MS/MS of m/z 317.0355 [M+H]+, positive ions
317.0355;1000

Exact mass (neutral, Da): 316.0283
From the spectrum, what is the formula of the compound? C15H10Cl2N4
Which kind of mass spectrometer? Orbitrap ID-X
Energy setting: NCE 20
